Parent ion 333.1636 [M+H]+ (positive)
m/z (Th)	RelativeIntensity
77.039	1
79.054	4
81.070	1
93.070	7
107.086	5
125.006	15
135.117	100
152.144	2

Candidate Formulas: C26H20 (-0.5 ppm), C14H27ClF2O4 (-0.8 ppm), C18H24N2O2S (+1.4 ppm), C15H25FN2O3S (-2.0 ppm), C13H25ClN6S (+4.0 ppm); 51 CHNOPSFCl formulas within 10 ppm
Formula: C18H24N2O2S
Fragments: 135.117 C10H15+, 125.006 C6H5OS+, 93.070 C7H9+
Smiles: Cc1ccc(C(=O)NCC(=O)NC23CC4CC(CC(C4)C2)C3)s1
Instrument: Bruker timsTOF Pro 2
Collision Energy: 40 eV
Ccs: 186.6
